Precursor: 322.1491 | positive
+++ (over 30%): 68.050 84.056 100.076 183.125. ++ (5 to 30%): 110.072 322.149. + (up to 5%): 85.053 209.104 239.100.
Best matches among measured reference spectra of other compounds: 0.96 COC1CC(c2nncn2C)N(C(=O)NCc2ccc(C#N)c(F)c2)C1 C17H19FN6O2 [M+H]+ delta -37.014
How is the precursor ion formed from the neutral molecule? [M+H]+
Formula: C12H18F3N5O2
Fragment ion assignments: 100.076 C5H10NO+; 84.056 C3H6N3+; 68.050 C4H6N+
RDBE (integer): 5
Which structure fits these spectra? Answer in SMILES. COC1CC(c2nncn2C)N(C(=O)NC(C)C(F)(F)F)C1
Instrument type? Bruker timsTOF Pro 2
Energy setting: stepped 20/40/60 eV
CCS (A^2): 170.0
